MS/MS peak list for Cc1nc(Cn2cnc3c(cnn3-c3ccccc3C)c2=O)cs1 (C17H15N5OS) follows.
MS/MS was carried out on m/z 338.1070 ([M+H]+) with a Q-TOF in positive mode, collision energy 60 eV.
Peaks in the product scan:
mz	height	ion
70.996	0.90
112.022	1.00	C5H6NS+
145.076	0.04
172.087	0.06
200.083	0.04
